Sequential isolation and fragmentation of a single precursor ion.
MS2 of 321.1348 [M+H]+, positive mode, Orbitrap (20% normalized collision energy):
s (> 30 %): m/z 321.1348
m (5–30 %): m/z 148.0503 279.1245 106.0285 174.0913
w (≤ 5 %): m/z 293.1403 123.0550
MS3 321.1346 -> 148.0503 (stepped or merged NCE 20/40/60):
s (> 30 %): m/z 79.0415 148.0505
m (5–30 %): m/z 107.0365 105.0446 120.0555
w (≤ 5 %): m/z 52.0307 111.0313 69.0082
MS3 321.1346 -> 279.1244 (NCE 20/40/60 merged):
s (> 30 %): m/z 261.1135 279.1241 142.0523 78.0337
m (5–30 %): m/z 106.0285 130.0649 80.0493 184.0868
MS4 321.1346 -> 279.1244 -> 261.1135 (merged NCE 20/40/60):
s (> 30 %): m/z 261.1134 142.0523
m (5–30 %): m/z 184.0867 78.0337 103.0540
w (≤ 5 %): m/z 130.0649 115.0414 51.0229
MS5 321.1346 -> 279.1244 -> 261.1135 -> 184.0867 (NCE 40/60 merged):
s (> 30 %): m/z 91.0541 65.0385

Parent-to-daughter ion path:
C18H17N4O2+ -(C11H11NO)-> C7H6N3O+
C18H17N4O2+ -(C2H2O)-> C16H15N4O+ -(H2O)-> C16H13N4+ -(C5H3N)-> C11H10N3+
1. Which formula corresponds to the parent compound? C18H16N4O2
2. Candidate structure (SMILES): Cc1cccc(N2CC(c3noc(-c4ccncc4)n3)CC2=O)c1
